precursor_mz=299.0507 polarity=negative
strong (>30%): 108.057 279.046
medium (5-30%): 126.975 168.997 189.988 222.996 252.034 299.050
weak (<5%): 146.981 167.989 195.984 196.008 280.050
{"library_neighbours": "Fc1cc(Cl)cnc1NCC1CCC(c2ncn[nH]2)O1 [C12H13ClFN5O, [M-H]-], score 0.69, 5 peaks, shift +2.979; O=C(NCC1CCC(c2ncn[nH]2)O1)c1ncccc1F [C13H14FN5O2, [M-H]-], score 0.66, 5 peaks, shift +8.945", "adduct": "[M-H]-", "formula": "C12H11ClF2N4O", "fragments": "279.046 C12H9ClFN4O-, 252.034 C11H8ClFN3O-, 108.057 C5H6N3-", "neutral_losses": "FH (hydrogen fluoride) to 279.046", "rdbe": "8", "smiles": "CC(C)(NC(=O)c1cc(F)c(Cl)cc1F)c1nnc[nH]1", "instrument": "Bruker timsTOF Pro 2", "collision_energy": "stepped 20/40/60 eV", "ccs": "165.4"}
